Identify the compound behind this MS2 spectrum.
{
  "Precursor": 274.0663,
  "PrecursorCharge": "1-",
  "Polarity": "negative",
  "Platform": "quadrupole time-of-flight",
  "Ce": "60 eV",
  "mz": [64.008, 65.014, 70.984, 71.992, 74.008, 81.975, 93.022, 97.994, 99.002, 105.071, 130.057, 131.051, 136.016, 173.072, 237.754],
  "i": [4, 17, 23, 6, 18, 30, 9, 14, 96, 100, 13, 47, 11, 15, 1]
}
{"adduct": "[M-H]-", "precursor_ion": "C13H12N3O2S-", "formula": "C13H13N3O2S", "rdbe": "9", "smiles": "Cc1ccccc1CC(=O)Nc1nc(C(N)=O)cs1"}
